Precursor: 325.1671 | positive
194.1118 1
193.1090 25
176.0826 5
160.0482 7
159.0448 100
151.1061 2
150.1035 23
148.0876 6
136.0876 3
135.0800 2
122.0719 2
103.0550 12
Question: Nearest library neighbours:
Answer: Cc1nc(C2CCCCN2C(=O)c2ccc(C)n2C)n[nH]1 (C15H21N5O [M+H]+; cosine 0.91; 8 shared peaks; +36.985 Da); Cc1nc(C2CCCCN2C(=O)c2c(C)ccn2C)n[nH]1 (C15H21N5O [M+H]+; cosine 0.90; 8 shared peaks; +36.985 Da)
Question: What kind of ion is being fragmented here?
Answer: [M+H]+
Question: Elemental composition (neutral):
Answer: C18H20N4O2
Question: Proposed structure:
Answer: Cc1nc(C2CCCN(C(=O)c3cc4c(C)cccc4o3)C2)n[nH]1
Question: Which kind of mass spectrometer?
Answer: Bruker timsTOF Pro 2
Question: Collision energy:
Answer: 40 eV
Question: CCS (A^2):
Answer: 180.8
